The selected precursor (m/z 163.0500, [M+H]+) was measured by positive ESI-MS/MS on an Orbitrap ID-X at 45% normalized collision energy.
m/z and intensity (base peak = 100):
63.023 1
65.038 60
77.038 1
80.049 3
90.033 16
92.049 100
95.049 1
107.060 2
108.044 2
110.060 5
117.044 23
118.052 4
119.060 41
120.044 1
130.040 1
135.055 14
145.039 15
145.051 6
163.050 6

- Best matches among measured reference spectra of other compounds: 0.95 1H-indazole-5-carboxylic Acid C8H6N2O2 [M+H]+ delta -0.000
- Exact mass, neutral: 162.0429
- Formula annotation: C8H6N2O2
- Note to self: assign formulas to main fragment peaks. 145.039 C8H5N2O+; 135.055 C7H7N2O+; 119.060 C7H7N2+; 118.052 C7H6N2+; 117.044 C7H5N2+
- What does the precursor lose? H2O (water) to 145.039; CO (carbon monoxide) to 135.055; CO2 (carbon dioxide) to 119.060; CH2O2 (formic acid (or H2O + CO)) to 117.044
- In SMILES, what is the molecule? O=C(O)c1cccc2[nH]ncc12
- Compound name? 1H-Indazole-4-carboxylic Acid
